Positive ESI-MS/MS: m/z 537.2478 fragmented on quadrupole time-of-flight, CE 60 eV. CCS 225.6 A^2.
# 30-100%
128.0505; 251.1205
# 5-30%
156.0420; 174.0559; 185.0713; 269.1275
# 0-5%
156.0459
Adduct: [2M+H]+
Formula: C16H16N2O2
Fragments: 269.1275 C16H17N2O2+; 185.0713 C11H9N2O+; 128.0505 C9H6N+
Groups: amide, alcohol, benzene ring, pyridine, pyrrolidine
Smiles: O=C(c1nccc2ccccc12)N1CC(O)C2(CC2)C1
